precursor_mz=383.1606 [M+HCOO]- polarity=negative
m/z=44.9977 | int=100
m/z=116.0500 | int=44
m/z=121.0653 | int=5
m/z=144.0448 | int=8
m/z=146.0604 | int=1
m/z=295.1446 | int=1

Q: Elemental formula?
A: C20H22N2O3
Q: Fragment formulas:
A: 144.0448 C9H6NO-; 121.0653 C8H9O-; 116.0500 C8H6N-
Q: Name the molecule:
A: (2S)-1-acetyl-N-[(3-methoxy-5-methylphenyl)methyl]-2,3-dihydro-1H-indole-2-carboxamide
Q: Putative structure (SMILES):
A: COc1cc(C)cc(CNC(=O)C2Cc3ccccc3N2C(C)=O)c1
Q: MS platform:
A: Orbitrap ID-X
Q: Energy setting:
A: NCE 60%
